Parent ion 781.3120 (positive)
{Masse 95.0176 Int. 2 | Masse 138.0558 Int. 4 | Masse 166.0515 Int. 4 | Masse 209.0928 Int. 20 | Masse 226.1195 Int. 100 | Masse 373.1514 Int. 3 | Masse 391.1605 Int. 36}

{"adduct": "[2M+H]+", "formula": "C18H22N4O6", "precursor_ion": "C36H45N8O12+", "smiles": "COc1cc(C(=O)N2CCCC2CNC(=O)C(C)NC(=O)c2ccco2)on1", "instrument": "Bruker timsTOF Pro 2", "collision_energy": "40 eV", "ccs": "256.3"}
